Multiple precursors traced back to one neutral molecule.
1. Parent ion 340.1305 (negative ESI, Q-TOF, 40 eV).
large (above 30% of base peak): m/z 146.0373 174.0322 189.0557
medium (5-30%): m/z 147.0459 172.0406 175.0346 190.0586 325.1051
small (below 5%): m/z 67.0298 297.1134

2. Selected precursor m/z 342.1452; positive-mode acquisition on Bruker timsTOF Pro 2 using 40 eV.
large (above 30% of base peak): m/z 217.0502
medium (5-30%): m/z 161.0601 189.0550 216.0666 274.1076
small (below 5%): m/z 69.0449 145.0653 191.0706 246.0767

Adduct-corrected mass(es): 341.1378 from 340.1305 as [M-H]-; 341.1379 from 342.1452 as [M+H]+.
formula: C18H19N3O4
fragments: from the [M+H]+ precursor, 274.1076 C15H16NO4+; 217.0502 C12H9O4+; 216.0666 C12H10NO3+; 189.0550 C11H9O3+; 161.0601 C10H9O2+
smiles: COc1ccc2c(CC(=O)NCCCn3ccnc3)cc(=O)oc2c1
name: N-[3-(1H-imidazol-1-yl)propyl]-2-(7-methoxy-2-oxo-2H-chromen-4-yl)acetamide
